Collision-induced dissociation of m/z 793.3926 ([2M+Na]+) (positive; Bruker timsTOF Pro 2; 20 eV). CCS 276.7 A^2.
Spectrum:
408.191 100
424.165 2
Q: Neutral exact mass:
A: 385.2002
Q: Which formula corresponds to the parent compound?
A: C21H27N3O4
